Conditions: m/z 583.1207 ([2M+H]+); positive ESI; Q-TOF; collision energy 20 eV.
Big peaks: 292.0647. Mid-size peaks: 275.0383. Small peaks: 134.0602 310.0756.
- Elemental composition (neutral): C14H13NO4S
- Assign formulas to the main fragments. 292.0647 C14H14NO4S+, 275.0383 C14H11O4S+
- Structure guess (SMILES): NC(=O)c1cccc(CS(=O)(=O)c2ccc(O)cc2)c1
